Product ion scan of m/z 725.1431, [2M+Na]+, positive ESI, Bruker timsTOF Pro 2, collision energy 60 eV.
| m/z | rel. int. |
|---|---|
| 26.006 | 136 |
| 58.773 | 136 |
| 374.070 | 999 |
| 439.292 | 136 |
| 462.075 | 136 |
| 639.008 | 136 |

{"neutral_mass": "351.0775", "formula": "C19H14ClN3O2"}
